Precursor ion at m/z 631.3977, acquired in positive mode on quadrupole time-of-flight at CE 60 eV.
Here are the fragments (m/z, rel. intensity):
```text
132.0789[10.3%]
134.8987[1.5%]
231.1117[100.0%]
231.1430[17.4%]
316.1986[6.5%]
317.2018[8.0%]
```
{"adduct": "[2M+H]+", "neutral_mass": "315.1947", "formula": "C18H25N3O2", "fragments": "231.1117 C13H15N2O2+; 132.0789 C9H10N+", "smiles": "CC(C)CN1CC(C(=O)N2CCC(c3ccccn3)C2)CC1=O"}
